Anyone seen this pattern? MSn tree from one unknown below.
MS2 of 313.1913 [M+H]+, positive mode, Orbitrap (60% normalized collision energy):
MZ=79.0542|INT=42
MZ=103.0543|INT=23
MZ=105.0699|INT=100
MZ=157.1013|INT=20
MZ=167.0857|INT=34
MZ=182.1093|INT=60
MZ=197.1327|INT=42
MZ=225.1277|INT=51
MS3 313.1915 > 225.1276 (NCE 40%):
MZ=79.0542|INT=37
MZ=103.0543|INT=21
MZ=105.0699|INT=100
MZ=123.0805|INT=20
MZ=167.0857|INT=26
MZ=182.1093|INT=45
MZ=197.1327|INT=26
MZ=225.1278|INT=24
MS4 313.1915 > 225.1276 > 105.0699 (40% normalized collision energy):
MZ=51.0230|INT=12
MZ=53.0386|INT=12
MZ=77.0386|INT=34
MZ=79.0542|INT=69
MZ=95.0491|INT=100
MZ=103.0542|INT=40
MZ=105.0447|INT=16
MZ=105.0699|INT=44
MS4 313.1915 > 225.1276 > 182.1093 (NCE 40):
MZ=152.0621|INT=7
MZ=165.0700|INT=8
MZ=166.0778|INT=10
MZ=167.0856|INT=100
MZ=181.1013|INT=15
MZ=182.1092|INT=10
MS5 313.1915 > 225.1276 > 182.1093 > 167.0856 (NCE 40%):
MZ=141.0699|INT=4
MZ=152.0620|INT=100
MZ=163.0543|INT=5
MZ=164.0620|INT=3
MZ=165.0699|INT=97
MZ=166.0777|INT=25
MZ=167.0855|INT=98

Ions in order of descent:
C19H25N2O2+ -(C3H8N2O)-> C16H17O+ -(C8H8O)-> C8H9+
C19H25N2O2+ -(C3H8N2O)-> C16H17O+ -(C2H3O)-> C14H14+ -(CH3)-> C13H11+
Which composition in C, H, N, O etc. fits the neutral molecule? C19H24N2O2. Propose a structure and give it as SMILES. Cc1cc(C)cc(Oc2ccc(CNC(=O)C(C)N)cc2C)c1.
